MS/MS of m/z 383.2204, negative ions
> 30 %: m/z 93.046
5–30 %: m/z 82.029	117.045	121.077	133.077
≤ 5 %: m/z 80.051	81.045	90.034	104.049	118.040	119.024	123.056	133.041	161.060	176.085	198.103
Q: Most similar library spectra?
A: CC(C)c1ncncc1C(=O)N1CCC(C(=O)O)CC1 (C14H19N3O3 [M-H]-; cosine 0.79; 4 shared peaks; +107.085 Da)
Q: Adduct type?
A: [M-H]-
Q: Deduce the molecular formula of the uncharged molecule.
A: C20H28N6O2
Q: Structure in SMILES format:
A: CNC(=O)c1cccnc1NCC1CC(=O)N(C(C)(C)C)C1c1cnn(C)c1
Q: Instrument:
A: Bruker timsTOF Pro 2
Q: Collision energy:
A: 60 eV
Q: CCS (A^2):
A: 198.1
